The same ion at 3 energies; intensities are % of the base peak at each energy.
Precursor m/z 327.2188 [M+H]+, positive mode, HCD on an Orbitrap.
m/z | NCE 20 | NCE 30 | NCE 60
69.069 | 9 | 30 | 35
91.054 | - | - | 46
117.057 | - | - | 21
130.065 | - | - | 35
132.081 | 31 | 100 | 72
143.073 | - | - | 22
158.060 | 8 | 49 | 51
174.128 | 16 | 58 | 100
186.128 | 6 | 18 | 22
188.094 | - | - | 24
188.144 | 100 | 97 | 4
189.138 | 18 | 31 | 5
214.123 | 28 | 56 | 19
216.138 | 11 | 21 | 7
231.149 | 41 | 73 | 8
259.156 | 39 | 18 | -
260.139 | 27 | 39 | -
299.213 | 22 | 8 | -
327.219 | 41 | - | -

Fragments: 259.156 C14H19N4O+, 91.054 C7H7+, 69.069 C5H9+
Formula: C19H26N4O
Smiles: CCCCc1ccc(-n2nnc(C(=O)NC3CCCC3)c2C)cc1
